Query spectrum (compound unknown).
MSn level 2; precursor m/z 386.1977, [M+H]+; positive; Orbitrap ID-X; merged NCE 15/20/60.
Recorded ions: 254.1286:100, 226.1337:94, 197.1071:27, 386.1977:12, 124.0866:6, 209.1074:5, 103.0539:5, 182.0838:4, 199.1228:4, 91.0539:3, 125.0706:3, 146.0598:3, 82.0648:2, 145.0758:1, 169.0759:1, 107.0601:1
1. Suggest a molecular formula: C23H23N5O
2. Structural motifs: amide; aniline nitrogen; benzene ring; indole; pyrimidine
3. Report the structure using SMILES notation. Cc1cc(C)nc(NC(Cc2ccccc2)C(=O)Nc2cccc3[nH]ccc23)n1
